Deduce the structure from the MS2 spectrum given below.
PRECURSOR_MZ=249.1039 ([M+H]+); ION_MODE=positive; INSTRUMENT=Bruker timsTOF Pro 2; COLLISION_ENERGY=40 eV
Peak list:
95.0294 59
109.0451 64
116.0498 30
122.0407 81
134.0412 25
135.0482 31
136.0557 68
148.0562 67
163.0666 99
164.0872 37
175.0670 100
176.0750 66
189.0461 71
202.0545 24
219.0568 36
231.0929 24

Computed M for [M+H]+: 249.1039 - 1.0073 = 248.0966
Of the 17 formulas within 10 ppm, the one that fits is C13H13FN2O2 (+2.1 ppm, RDBE 8).
The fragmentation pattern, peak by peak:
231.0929 C13H12FN2O+, loss of water (H2O)
219.0568 C11H8FN2O2+, loss of C2H6
202.0545 C11H7FN2O+, loss of C2H7O
189.0461 C10H6FN2O+, loss of C3H8O
176.0750 C10H9FN2+, loss of C3H5O2
175.0670 C10H8FN2+, loss of C3H6O2
163.0666 C9H8FN2+, loss of C4H6O2
109.0451 C7H6F+, loss of C6H8N2O2; fluorobenzyl
95.0294 C6H4F+, loss of C7H10N2O2
Annotation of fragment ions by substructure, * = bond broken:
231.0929 *C(=O)c1cnn(-c2cccc(F)c2)c1CCC
219.0568 *Cc1c(C(=O)O)cnn1-c1cccc(F)c1
202.0545 *Cc1c(C(*)=O)cnn1-c1cccc(F)c1
189.0461 *C(=O)c1cnn(-c2cccc(F)c2)c1*
The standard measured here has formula C13H13FN2O2 and structure CCCc1c(C(=O)O)cnn1-c1cccc(F)c1.
